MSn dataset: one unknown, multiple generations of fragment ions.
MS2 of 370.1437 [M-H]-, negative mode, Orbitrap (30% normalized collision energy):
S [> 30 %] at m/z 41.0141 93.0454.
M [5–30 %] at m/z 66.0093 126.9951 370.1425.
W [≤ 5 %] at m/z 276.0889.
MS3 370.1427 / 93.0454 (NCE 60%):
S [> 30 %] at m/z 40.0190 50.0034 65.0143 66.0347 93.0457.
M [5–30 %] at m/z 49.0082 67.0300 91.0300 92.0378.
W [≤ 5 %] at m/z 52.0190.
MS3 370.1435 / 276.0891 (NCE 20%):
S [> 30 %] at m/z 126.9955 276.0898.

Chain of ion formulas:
C19H21ClN5O-, minus C14H16ClN3O gives C5H5N2-
- Molecular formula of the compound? C19H22ClN5O
- Can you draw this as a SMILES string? N#CNC(=NCCCCCCOc1ccc(Cl)cc1)Nc1ccncc1
